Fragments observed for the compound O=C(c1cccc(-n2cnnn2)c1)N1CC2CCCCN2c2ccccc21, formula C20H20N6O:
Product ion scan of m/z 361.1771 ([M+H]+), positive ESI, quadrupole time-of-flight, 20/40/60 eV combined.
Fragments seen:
s over 30%: 90.035 [C6H4N+], 117.046, 145.041, 188.131 [C12H16N2+] | m 5 to 30%: 132.069 [C8H8N2+], 187.124 [C12H15N2+] | w up to 5%: 131.061 [C8H7N2+], 159.093 [C10H11N2+], 173.108 [C11H13N2+], 333.171
CCS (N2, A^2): 185.8
